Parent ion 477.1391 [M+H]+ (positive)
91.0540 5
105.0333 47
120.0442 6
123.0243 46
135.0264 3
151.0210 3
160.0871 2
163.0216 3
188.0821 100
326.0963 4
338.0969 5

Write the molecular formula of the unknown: C25H21FN4O3S
Elemental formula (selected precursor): C25H22FN4O3S+
Fingerprint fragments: 105.0333 = benzoyl
Functional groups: amide; ketone; methoxy; thioether; benzene ring; aryl fluoride
Translate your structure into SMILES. COc1ccccc1-n1c(CNC(=O)c2ccccc2F)nnc1SCC(=O)c1ccccc1
Instrument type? Orbitrap ID-X
CE: 45% (normalized)
